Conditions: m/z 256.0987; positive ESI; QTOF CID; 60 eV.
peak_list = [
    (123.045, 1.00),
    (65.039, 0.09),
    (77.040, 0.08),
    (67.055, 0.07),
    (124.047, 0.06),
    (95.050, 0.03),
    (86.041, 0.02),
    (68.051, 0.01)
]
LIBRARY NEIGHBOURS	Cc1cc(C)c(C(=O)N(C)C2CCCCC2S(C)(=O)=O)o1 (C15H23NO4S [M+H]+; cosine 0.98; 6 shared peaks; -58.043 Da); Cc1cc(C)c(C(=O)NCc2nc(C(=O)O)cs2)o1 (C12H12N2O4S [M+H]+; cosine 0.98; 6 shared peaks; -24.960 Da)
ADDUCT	[M+H]+
FORMULA	C12H14FNO4
FRAGMENTS	77.040 C3H6FO+; 67.055 C5H7+; 65.039 C2H6FO+
SMILES	Cc1cc(C)c(C(=O)N2CCC(F)(C(=O)O)C2)o1
